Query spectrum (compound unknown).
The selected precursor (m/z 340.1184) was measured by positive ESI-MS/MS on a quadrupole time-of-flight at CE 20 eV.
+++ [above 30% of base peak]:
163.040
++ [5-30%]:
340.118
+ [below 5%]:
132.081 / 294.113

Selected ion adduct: [M+H]+
What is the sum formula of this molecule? C19H17NO5
Identify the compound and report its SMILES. O=C(O)C1CN(C(=O)c2ccc3c(c2)OCCO3)Cc2ccccc21
